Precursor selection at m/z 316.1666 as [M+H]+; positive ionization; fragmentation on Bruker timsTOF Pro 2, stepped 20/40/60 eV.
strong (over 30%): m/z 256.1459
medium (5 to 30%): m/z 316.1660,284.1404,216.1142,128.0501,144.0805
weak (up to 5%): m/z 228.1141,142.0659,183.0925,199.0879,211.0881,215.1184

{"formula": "C17H21N3O3", "smiles": "CCNC(=O)c1cc(NC(=O)C(C)(C)OC)nc2ccccc12", "name": "N-ethyl-2-(2-methoxy-2-methylpropanamido)quinoline-4-carboxamide"}
